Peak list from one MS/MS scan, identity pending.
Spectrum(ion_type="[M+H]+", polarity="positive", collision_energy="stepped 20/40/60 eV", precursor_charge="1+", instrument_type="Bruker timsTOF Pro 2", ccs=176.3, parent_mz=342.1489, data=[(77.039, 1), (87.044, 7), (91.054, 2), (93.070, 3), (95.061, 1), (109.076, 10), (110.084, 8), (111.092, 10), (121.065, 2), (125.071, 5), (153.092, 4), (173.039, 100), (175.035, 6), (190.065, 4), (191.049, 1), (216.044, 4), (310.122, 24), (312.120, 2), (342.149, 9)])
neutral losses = CH4O (methanol) to 310.122
formula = C15H23N3O4S
rdbe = 6
groups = ester; methoxy; sulfonamide; pyrazole
smiles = Cc1nn(C)c(C)c1S(=O)(=O)NC1C2CCC(C2)C1C(=O)OC
